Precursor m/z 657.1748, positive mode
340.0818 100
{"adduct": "[2M+Na]+", "formula": "C14H12FN5O3", "precursor_ion": "C28H24F2N10NaO6+", "instrument": "Bruker timsTOF Pro 2", "collision_energy": "20 eV", "ccs": "225.0"}
